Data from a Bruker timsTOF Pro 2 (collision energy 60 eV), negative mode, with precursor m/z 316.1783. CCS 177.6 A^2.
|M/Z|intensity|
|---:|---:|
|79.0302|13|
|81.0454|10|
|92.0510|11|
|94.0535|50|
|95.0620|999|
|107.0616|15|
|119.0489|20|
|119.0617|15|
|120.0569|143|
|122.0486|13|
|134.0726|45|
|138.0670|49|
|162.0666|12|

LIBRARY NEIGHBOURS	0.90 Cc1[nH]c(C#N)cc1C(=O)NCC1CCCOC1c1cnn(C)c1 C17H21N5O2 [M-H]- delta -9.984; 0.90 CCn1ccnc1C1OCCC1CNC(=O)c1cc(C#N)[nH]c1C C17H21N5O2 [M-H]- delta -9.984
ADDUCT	[M-H]-
FORMULA	C16H23N5O2
FRAGMENTS	138.0670 C6H8N3O-; 134.0726 C7H8N3-; 120.0569 C6H6N3-; 95.0620 C5H7N2-; 94.0535 C5H6N2-
SMILES	n1c(C)[nH]c(C)c1C(=O)NC1CCCc2cnn(CCOC)c21
NAME	N-[1-(2-methoxyethyl)-4,5,6,7-tetrahydro-1H-indazol-7-yl]-2,5-dimethyl-1H-imidazole-4-carboxamide
